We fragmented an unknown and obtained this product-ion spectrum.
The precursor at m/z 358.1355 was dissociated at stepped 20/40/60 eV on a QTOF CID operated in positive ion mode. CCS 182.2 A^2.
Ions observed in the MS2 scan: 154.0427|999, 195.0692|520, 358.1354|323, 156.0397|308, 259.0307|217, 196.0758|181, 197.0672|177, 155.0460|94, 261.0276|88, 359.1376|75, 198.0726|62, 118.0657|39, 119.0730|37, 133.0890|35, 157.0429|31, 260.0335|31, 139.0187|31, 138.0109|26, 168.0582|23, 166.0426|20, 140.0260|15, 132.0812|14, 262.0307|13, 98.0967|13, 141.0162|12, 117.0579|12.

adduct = [M+H]+
precursor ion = C16H25ClN3O2S+
fragments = 259.0307 C10H12ClN2O2S+, 195.0692 C10H12ClN2+, 154.0427 C6H8N3S+, 133.0890 C9H11N+, 119.0730 C8H9N+, 118.0657 C8H8N+
formula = C16H24ClN3O2S
rdbe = 6
groups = aniline nitrogen, sulfonamide, benzene ring, piperidine, piperazine, aryl chloride
smiles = CC1CCN(S(=O)(=O)N2CCN(c3ccc(Cl)cc3)CC2)CC1
